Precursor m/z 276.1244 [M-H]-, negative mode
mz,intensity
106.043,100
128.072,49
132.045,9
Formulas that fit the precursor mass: C15H19NO4 (+1.0 ppm), C16H15N5 (-3.9 ppm), C13H18F3NO2 (+9.8 ppm); 15 CHNOPSFCl formulas within 10 ppm. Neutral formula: C15H19NO4. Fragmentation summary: 132.045 C8H6NO-, 128.072 C6H10NO2-, 106.043 C7H6O-. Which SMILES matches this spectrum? COc1ccccc1CC(=O)N1CCC(C)(C(=O)O)C1. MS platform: Bruker timsTOF Pro 2. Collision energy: 60 eV. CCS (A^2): 178.6.
